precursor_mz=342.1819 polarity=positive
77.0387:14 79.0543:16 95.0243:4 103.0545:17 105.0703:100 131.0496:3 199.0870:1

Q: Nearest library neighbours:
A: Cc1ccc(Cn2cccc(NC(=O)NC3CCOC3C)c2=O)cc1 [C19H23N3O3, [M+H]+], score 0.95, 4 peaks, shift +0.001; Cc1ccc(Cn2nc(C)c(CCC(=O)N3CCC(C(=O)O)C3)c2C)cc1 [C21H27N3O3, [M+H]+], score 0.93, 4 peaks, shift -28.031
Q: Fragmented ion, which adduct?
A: [M+H]+
Q: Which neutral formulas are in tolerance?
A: C10H25FN7O3P (+1.7 ppm), C19H23N3O3 (+2.0 ppm), C16H24F5NO (-9.3 ppm); 42 CHNOPSFCl formulas within 10 ppm
Q: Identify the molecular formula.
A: C19H23N3O3
Q: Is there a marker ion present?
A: 77.0387 = phenyl
Q: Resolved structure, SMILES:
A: CC1CCC(C(=O)O)CN1C(=O)c1ccn(CCc2ccccc2)n1
Q: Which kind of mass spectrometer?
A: Bruker timsTOF Pro 2
Q: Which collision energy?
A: 60 eV
Q: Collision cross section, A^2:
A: 182.2
